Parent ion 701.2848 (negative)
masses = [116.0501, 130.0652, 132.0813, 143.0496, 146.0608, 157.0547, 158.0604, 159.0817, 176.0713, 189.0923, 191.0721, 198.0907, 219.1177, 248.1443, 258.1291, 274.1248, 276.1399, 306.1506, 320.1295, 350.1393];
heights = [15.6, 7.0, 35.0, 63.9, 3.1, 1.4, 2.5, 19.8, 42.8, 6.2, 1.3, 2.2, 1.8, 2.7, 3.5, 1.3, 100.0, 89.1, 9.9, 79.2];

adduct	[2M-H]-
formula	C21H21NO4
fragments	350.1393 C21H20NO4-; 306.1506 C20H20NO2-; 276.1399 C19H18NO-; 176.0713 C10H10NO2-; 159.0817 C11H11O-; 143.0496 C10H7O-; 132.0813 C9H10N-; 116.0501 C8H6N-
smiles	O=C(O)CC1CN(C(=O)C2COCC2c2ccccc2)c2ccccc21
instrument	Bruker timsTOF Pro 2
collision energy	60 eV
ccs	254.1
